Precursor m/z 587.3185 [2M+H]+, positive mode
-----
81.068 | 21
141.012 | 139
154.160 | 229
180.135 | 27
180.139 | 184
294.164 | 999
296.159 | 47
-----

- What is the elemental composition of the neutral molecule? C15H23N3OS
- Canonical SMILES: Cc1csc(NC(=O)N2CCCC3(CCCCC3)C2)n1
- Which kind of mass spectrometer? Bruker timsTOF Pro 2
- Which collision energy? stepped 20/40/60 eV
- Collision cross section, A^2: 238.1
